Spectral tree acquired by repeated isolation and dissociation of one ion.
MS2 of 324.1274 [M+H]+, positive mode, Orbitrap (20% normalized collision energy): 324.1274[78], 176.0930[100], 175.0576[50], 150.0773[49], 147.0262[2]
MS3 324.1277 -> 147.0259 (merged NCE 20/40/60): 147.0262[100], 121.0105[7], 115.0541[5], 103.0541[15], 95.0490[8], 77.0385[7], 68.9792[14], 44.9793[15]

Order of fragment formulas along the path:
C17H18N5S+ -(C8H11N5)-> C9H7S+
Q: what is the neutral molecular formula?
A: C17H17N5S
Q: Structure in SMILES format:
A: CC(Cc1csc2ccccc12)Nc1ncnc2c1ncn2C
